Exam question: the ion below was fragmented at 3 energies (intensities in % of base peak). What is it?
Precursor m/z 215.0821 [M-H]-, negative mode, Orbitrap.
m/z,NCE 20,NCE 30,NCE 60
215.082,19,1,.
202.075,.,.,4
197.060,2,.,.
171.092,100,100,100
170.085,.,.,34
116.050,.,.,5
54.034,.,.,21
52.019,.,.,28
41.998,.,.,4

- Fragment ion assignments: 171.092 C11H11N2-, 170.085 C11H10N2-
- Formula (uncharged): C12H12N2O2
- Structure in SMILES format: Cc1cccc(-c2nc(C(=O)O)c(C)[nH]2)c1
